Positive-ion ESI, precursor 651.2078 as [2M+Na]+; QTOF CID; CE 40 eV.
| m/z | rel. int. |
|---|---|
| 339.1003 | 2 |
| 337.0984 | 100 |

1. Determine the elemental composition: C17H18N2O2S
